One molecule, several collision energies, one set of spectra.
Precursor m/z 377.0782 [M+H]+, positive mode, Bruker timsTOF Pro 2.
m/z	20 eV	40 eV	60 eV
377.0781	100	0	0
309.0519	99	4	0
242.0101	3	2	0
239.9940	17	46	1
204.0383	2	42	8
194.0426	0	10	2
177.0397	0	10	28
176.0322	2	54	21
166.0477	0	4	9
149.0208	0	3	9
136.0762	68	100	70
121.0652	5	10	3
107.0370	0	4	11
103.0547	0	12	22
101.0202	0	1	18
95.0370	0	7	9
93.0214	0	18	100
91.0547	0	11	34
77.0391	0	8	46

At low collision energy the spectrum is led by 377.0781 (C15H16F3N2O4S+); at high energy, 93.0214 (C5H3NO+) takes over.
1. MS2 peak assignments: 309.0519 C11H12F3N2O3S+, 239.9940 C7H5F3NO3S+, 176.0322 C7H5F3NO+, 136.0762 C8H10NO+, 107.0370 C6H5NO+, 103.0547 C8H7+, 93.0214 C5H3NO+, 91.0547 C7H7+
2. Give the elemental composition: C15H15F3N2O4S
3. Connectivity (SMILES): O=S(=O)(c1ccc(OCC(F)(F)F)nc1)N1CCCC1c1ccco1
